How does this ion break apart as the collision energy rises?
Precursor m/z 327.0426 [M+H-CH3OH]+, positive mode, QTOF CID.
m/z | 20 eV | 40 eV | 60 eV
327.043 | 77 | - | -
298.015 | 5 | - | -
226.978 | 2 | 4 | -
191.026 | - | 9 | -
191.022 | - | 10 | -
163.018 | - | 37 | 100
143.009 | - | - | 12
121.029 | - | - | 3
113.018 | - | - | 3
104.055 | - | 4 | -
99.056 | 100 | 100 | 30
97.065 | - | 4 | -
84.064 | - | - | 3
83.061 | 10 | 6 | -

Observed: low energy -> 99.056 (C4H7N2O+) base peak; high energy -> 163.018 (C4H7N2O3S+) base peak.
FRAGMENTS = 163.018 C4H7N2O3S+; 99.056 C4H7N2O+; 83.061 C4H7N2+
FORMULA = C12H14F4N2O4S
SMILES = COCCN(CC(N)=O)S(=O)(=O)c1ccc(F)c(C(F)(F)F)c1
NAME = 2-[N-(2-methoxyethyl)-4-fluoro-3-(trifluoromethyl)benzenesulfonamido]acetamide
